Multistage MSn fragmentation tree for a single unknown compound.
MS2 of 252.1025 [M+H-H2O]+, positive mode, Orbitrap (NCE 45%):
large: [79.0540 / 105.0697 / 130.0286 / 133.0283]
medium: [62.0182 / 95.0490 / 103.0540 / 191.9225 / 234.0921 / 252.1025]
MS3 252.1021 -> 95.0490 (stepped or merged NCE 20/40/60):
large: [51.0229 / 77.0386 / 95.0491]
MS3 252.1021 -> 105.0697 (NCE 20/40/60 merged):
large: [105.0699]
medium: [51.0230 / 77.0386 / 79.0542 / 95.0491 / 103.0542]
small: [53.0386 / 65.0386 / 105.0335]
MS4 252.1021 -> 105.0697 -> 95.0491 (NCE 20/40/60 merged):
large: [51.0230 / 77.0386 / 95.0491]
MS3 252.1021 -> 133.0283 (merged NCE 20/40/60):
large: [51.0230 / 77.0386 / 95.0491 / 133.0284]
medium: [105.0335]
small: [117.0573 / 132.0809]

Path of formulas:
C16H14NO2+ -(C10H7NO)-> C6H7O+
C16H14NO2+ -(C8H5NO2)-> C8H9+
C16H14NO2+ -(C8H9N)-> C8H5O2+
1. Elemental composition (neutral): C16H15NO3
2. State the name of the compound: Ftaxilide
3. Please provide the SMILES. Cc1cccc(C)c1NC(=O)c1ccccc1C(=O)O
